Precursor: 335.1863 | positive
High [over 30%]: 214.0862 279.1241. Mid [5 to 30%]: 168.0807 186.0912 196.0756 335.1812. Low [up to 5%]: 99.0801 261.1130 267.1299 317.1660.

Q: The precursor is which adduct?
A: [M+H]+
Q: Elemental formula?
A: C20H22N4O
Q: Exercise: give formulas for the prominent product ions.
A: 279.1241 C16H15N4O+, 261.1130 C16H13N4+, 196.0756 C13H10NO+, 168.0807 C12H10N+
Q: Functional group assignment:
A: amide, benzene ring, pyridine, pyrazole
Q: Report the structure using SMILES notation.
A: n1ccc(NC(=O)c2nc3ccccc3cc2C2CC2)n1C(C)(C)C
Q: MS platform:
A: Orbitrap ID-X
Q: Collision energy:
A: NCE 20
